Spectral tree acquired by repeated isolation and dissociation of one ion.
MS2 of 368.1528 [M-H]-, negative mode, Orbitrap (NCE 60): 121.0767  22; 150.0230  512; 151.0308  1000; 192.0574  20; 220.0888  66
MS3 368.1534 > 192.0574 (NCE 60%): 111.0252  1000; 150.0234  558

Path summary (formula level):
C19H19FN5O2- -(C10H12N2O)-> C9H7FN3O-
What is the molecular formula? C19H20FN5O2
Translate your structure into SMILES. O=C(c1n[nH]c2c1CCCC2)N1CCC(Nc2nc3c(F)cccc3o2)C1
